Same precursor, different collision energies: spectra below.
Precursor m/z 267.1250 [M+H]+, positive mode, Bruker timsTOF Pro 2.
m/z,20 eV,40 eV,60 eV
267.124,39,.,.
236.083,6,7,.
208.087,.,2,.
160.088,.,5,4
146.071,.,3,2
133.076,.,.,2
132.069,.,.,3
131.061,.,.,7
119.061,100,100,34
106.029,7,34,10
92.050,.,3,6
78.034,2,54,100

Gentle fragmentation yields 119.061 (C7H7N2+) as the main ion, while stronger fragmentation makes 78.034 (C5H4N+) the main ion.
- Give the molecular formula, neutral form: C15H14N4O
- Structure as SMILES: CN(C(=O)c1cccnc1)c1nc2ccccc2n1C
- Chemical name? N-methyl-N-(1-methyl-1H-1,3-benzodiazol-2-yl)pyridine-3-carboxamide
